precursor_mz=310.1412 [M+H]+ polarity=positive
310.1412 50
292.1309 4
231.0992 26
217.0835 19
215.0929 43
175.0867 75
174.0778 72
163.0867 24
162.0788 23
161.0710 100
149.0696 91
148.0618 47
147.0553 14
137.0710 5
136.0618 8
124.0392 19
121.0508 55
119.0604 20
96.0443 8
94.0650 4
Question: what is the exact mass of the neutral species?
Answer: 309.1338
Question: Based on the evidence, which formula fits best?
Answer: C15H15N7O
Question: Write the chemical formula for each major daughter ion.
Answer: 231.0992 C10H11N6O+; 175.0867 C10H11N2O+; 174.0778 C8H8N5+; 163.0867 C9H11N2O+; 161.0710 C9H9N2O+; 149.0696 C6H7N5+; 148.0618 C6H6N5+; 121.0508 C5H5N4+
Question: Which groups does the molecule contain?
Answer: amide; pyridine
Question: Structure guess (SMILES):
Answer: C1C(N(C)C(=O)c2ccccn2)CN1c1ccc2nncn2n1
Question: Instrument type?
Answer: Orbitrap ID-X
Question: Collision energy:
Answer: 30% (normalized)
